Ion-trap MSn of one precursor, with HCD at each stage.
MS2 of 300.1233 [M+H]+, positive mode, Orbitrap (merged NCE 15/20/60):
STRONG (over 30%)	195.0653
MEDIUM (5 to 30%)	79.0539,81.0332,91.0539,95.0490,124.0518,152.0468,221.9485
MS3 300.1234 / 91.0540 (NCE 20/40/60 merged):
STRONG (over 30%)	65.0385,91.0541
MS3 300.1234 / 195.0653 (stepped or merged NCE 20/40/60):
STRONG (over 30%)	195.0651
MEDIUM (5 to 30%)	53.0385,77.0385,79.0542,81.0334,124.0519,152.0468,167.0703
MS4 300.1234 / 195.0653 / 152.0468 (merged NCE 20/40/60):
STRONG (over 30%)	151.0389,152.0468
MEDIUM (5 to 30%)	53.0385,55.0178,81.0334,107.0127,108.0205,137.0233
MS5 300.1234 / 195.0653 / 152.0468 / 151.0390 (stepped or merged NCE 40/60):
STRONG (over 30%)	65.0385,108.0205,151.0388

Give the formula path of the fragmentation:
C17H18NO4+, minus C10H11NO4 gives C7H7+
Proposed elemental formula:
C17H17NO4
Q: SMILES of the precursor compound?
O=C(O)CC(NC(=O)OCc1ccccc1)c1ccccc1
Name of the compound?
3-{[(benzyloxy)carbonyl]amino}-3-phenylpropanoic acid
